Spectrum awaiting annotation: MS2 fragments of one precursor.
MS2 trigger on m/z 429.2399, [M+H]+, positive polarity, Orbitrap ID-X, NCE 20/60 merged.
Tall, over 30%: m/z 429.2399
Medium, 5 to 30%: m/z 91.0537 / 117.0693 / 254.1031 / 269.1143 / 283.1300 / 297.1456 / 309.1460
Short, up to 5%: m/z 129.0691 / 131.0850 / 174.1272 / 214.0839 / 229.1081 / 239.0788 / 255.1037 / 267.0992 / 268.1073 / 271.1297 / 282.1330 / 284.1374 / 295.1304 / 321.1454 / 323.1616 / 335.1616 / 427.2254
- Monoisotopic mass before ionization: 428.2325
- Composition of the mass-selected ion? C25H29N6O+
- Key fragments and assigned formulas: 309.1460 C16H17N6O+; 297.1456 C15H17N6O+; 283.1300 C14H15N6O+; 271.1297 C13H15N6O+; 269.1143 C13H13N6O+; 254.1031 C13H12N5O+; 117.0693 C9H9+; 91.0537 C7H7+
- Which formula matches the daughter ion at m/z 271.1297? C13H15N6O+
- Which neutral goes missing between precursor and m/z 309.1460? C9H12
- Do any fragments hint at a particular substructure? 91.0537 = benzyl/tropylium
- Give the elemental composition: C25H28N6O
- double_bond_equivalents: 15
- Notes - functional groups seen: methoxy, aniline nitrogen, benzene ring, piperidine, pyrazole, pyrimidine
- Report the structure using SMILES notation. COc1ccc(Nc2nc(N3CCC(Cc4ccccc4)CC3)nc3c2cnn3C)cc1
